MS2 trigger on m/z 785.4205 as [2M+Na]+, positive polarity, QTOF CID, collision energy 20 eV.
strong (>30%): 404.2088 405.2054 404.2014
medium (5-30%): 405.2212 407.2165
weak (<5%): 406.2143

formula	C21H27N5O2
